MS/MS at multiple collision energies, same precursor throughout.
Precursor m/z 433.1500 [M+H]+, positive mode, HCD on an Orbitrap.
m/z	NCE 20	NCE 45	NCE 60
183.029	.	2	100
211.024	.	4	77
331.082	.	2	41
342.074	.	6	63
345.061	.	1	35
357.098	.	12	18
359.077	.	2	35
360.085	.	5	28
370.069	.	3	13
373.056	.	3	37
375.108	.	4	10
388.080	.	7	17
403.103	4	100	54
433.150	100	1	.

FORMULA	C22H24O9
SMILES	c1(=O)c(OC)c(-c2cc(OC)c(OC)c(OC)c2)oc2c(OC)c(OC)cc(OC)c12
NAME	Hibiscetin heptamethyl ether
